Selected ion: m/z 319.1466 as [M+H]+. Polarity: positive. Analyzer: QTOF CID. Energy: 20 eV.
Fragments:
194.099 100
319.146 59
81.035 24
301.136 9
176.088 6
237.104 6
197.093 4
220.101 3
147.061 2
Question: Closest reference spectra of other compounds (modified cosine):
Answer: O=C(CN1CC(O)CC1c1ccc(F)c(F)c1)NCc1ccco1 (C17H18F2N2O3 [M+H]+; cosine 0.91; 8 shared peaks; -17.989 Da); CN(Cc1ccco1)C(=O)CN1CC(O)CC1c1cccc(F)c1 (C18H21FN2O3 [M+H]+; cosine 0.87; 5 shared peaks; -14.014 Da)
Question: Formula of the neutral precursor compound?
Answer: C17H19FN2O3
Question: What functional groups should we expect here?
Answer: amide; alcohol; tertiary amine; benzene ring; pyrrolidine; furan; aryl fluoride
Question: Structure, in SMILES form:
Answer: O=C(CN1CC(O)CC1c1cccc(F)c1)NCc1ccco1
